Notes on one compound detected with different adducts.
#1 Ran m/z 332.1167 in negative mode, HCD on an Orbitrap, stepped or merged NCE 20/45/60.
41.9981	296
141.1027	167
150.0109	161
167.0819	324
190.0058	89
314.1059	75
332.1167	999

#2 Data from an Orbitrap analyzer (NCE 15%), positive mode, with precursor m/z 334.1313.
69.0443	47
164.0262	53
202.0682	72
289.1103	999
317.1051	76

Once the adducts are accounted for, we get 333.1240 from 332.1167 as [M-H]-, 333.1240 from 334.1313 as [M+H]+.
Q: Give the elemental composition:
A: C17H20ClN3O2
Q: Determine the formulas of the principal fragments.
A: from the [M-H]- precursor, 190.0058 C10H5ClNO-, 167.0819 C8H11N2O2-, 150.0109 C8H5ClN-, 141.1027 C7H13N2O-, 41.9981 CNO-
Q: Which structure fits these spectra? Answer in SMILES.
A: NC(=O)C1(NC(=O)Cn2ccc3ccc(Cl)cc32)CCCCC1
Q: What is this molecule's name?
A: 1-[2-(6-chloro-1H-indol-1-yl)acetamido]cyclohexane-1-carboxamide
